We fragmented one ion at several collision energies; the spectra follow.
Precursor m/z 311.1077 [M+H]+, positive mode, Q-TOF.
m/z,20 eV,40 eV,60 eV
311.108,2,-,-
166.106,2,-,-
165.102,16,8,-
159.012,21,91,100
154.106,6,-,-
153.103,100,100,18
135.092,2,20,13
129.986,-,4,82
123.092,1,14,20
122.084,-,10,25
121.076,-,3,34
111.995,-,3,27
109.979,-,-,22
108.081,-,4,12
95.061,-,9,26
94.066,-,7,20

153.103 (C8H13N2O+) dominates at low energy and 159.012 (C6H5ClFN2+) at high energy.
Formula: C14H16ClFN4O
Smiles: Cn1cc(C2OCCC2CNc2ncc(Cl)cc2F)cn1
